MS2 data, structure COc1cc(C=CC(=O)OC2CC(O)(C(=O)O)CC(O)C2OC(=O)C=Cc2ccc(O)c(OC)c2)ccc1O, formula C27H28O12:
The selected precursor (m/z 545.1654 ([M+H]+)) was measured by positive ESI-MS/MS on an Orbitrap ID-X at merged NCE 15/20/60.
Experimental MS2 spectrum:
MAJOR (above 30% of base peak) at m/z 145.0284 / 177.0548.
MODERATE (5-30%) at m/z 117.0334 / 149.0597.
MINOR (below 5%) at m/z 89.0383 / 527.1571.
